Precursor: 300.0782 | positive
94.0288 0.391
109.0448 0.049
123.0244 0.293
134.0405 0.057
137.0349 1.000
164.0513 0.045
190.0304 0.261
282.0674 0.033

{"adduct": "[M+H]+", "candidate_formulas": "C15H10FN3O3 (+1.0 ppm), C8H10FN9OS (-1.3 ppm), C11H16ClF2NO4 (-8.9 ppm); 50 CHNOPSFCl formulas within 10 ppm", "formula": "C15H10FN3O3", "precursor_ion": "C15H11FN3O3+", "rdbe": "12", "groups": "amide, benzene ring, pyridine, aryl fluoride", "smiles": "c1cnc(NC(=O)c2cc(-c3ccccc3F)on2)c(O)c1", "instrument": "Bruker timsTOF Pro 2", "collision_energy": "40 eV", "ccs": "167.2"}
